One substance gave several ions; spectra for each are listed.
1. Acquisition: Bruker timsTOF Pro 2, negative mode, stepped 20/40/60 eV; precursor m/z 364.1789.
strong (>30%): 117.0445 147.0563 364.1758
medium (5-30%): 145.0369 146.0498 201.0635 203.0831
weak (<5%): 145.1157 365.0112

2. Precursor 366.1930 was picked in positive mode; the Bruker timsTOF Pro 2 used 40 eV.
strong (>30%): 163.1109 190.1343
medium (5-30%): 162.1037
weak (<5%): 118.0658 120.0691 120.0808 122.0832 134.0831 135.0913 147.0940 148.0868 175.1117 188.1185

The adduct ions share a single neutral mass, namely 365.1862 from 364.1789 as [M-H]-; 365.1857 from 366.1930 as [M+H]+.
Q: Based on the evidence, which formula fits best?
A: C20H23N5O2
Q: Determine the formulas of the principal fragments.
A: from the [M+H]+ precursor, 190.1343 C11H16N3+, 162.1037 C9H12N3+, 148.0868 C8H10N3+, 135.0913 C8H11N2+, 120.0808 C8H10N+
Q: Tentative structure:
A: CCc1ncc2c(n1)CN(C(C)C(=O)N1CC(=O)Nc3ccccc31)CC2
Q: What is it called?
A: 4-(2-{2-ethyl-5H,6H,7H,8H-pyrido[3,4-d]pyrimidin-7-yl}propanoyl)-1,2,3,4-tetrahydroquinoxalin-2-one
